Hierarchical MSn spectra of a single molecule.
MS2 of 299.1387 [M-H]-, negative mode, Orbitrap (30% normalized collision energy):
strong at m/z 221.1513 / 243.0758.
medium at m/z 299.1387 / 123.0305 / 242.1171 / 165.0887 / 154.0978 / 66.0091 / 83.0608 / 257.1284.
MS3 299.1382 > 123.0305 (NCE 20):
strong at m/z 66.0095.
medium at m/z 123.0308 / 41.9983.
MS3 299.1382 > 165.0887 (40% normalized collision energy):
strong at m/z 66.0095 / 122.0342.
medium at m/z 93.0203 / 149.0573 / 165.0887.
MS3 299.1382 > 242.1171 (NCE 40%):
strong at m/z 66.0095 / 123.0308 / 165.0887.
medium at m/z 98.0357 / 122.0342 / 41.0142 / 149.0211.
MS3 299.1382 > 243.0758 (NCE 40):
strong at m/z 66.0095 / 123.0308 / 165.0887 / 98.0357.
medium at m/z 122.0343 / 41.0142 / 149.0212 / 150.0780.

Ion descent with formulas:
C12H20ClN6O- -(C6H11ClO)-> C6H9N6-
C12H20ClN6O- -(C2H3NO)-> C10H17ClN5-
C12H20ClN6O- -(C4H8)-> C8H12ClN6O-
Q: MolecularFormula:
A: C12H21ClN6O
Q: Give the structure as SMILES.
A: CCCCN(NC(C)=O)c1nc(Cl)nc(NC(C)C)n1
